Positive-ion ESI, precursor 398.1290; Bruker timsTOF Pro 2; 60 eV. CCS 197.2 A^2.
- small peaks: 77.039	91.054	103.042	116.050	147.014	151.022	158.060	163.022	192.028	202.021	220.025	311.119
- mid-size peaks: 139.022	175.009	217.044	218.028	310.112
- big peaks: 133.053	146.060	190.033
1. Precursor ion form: [M+H]+
2. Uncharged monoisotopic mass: 397.1209
3. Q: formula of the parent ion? C19H20N5O3S+
4. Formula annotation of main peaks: 310.112 C16H16N5S+; 218.028 C11H8NO2S+; 217.044 C11H9N2OS+; 190.033 C10H8NOS+
5. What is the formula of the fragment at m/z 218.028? C11H8NO2S+
6. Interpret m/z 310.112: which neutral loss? C3H4O3
7. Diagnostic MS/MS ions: 77.039 = phenyl
8. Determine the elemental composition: C19H19N5O3S
9. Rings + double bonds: 13
10. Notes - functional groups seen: amide, lactam, methoxy, benzene ring, piperazine, pyrazole, thiazole
11. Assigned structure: COc1ccc(-c2nc(C(=O)N3CCN(c4cnn(C)c4)C(=O)C3)cs2)cc1
